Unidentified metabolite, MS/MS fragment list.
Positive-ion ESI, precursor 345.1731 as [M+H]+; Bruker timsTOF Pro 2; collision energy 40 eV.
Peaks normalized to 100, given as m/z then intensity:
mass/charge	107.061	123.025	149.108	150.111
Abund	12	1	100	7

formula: C18H21FN4O2
smiles: CC(NC(=O)CNC(=O)c1ccc(F)cc1)c1cc2n(n1)CCCC2
